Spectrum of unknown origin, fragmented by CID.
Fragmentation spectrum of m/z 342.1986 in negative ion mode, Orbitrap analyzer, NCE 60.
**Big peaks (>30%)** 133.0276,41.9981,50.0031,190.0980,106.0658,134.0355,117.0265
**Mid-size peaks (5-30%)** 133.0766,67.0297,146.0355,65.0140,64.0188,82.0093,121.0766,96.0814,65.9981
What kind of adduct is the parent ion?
[M-H]-
Exact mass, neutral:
343.2071
For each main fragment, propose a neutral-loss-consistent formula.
190.0980 C10H12N3O-; 117.0265 C4H3F2N2-; 106.0658 C7H8N-; 50.0031 C3N-; 41.9981 CNO-
Any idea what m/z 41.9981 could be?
CNO-
Which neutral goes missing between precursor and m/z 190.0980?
C7H14F2O
Structurally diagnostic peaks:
41.9981 = cyanate
Formula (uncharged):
C17H27F2N3O2
Which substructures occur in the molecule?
amide, alcohol, pyrazole
Molecular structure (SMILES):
CC(C)Cn1ncc(C(=O)NCC2(O)CCCCCC2)c1C(F)F
